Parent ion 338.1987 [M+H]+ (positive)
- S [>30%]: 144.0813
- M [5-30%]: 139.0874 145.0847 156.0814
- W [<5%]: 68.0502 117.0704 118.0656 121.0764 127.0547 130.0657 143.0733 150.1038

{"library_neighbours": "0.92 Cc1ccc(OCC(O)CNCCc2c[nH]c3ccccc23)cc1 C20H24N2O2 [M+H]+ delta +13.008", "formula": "C19H23N5O", "smiles": "Cc1cnn(C2CN(CC(=O)NCCc3c[nH]c4ccccc34)C2)c1", "instrument": "Bruker timsTOF Pro 2", "collision_energy": "40 eV", "ccs": "179.1"}
